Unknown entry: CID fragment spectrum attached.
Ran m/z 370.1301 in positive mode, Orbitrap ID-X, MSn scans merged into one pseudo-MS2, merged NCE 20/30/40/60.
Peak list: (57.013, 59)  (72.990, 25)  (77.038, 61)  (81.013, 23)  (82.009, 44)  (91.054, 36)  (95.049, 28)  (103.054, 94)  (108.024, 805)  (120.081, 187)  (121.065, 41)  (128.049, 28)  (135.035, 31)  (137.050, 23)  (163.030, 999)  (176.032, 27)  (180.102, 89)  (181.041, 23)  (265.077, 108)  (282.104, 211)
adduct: [M+H]+
formula: C18H16FN5O3
smiles: COC(=O)C(Cc1ccccc1)NC(=O)c1cc(F)ccc1-n1cnnn1
